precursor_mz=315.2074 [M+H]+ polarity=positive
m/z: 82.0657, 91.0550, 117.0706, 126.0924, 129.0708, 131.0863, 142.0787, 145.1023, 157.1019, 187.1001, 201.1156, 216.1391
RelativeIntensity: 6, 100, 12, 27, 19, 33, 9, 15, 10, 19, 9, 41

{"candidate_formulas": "C14H29F3N2S (-0.7 ppm), C19H26N2O2 (+2.2 ppm), C9H24F2N8O2 (+3.5 ppm); 18 CHNOPSFCl formulas within 10 ppm", "formula": "C19H26N2O2", "diagnostic_ions": "91.0550 = benzyl/tropylium", "rdbe": "8", "groups": "amide, tertiary amine, benzene ring, morpholine, pyrrolidine", "smiles": "O=C(c1ccc(CN2CCCC2)cc1)N1CCOCC1C1CC1", "instrument": "Bruker timsTOF Pro 2", "collision_energy": "40 eV", "ccs": "189.2"}
